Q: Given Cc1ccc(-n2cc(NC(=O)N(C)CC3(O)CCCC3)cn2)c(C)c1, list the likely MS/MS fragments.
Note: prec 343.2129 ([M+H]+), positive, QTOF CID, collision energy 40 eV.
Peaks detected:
81.071 (4.4) (C6H9+), 88.040 (4.9), 112.113 (8.1) (C7H14N+), 132.081 (2.9), 144.078 (12.3), 156.069 (2.8) (C10H8N2+), 159.092 (5.1) (C10H11N2+), 171.091 (25.0) (C11H11N2+), 172.078 (8.0), 173.096 (2.7), 186.101 (6.4), 187.087 (9.2), 188.119 (3.2) (C11H14N3+), 196.087 (3.4) (C12H10N3+), 199.075 (30.0), 214.098 (100.0) (C12H12N3O+)
